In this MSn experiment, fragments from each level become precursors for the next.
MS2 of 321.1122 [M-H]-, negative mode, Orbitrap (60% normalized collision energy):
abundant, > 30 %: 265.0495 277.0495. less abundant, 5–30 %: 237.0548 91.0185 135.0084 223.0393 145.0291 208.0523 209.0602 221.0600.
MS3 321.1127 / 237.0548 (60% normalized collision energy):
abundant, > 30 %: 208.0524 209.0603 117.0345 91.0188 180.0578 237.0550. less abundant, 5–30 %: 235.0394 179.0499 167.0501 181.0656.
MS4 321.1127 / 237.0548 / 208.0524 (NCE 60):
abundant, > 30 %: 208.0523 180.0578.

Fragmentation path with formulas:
C20H17O4-, minus C5H8O gives C15H9O3-, minus CHO gives C14H8O2-
formula: C20H18O4
np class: Shikimates and Phenylpropanoids / Isoflavonoids / Isoflavones
smiles: CC(C)=CCc1cc(-c2coc3cc(O)ccc3c2=O)ccc1O
name: Neobavaisoflavone
